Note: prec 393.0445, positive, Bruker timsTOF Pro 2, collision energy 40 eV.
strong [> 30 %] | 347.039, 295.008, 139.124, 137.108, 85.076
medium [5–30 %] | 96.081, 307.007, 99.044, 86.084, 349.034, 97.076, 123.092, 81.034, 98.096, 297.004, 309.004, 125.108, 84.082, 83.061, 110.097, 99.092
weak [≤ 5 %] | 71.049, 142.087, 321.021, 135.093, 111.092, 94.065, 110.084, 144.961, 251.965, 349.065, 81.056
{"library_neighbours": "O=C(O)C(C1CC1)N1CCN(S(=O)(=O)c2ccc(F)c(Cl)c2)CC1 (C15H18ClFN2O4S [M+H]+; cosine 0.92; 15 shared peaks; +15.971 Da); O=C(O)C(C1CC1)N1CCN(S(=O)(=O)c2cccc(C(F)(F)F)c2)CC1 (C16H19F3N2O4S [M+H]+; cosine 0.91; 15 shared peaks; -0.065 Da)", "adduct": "[M+H]+", "neutral_mass": "392.0364", "formula": "C15H18Cl2N2O4S", "fragments": "347.039 C14H17Cl2N2O2S+; 295.008 C10H13Cl2N2O2S+; 139.124 C8H15N2+", "rdbe": "7", "smiles": "C1CN(C(C(=O)O)C2CC2)CCN1S(=O)(=O)c1ccc(Cl)c(Cl)c1"}
